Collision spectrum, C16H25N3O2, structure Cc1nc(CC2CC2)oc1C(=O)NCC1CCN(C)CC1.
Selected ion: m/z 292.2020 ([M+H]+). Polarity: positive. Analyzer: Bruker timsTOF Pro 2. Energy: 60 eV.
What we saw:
- Abundant (30-100%): 112.1126
- Less abundant (5-30%): 82.0656; 136.0763; 83.0729; 108.0810; 84.0812
- Low abundance (0-5%): 110.0968; 94.0652
